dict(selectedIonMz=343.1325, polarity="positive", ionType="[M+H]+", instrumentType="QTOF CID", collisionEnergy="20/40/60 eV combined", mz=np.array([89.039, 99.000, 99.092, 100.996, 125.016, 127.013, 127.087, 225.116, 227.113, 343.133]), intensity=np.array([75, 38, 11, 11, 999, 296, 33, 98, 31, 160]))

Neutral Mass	342.1247
Formula	C18H19ClN4O
Precursor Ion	C18H20ClN4O+
Fragments	225.116 C12H18ClN2+, 127.087 C6H11N2O+, 125.016 C7H6Cl+, 89.039 C7H5+
Diagnostic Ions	125.016 = chlorobenzyl
Smiles	N#Cc1c[nH]c(C(=O)N2CCCN(Cc3ccc(Cl)cc3)CC2)c1
Name	5-{4-[(4-chlorophenyl)methyl]-1,4-diazepane-1-carbonyl}-1H-pyrrole-3-carbonitrile
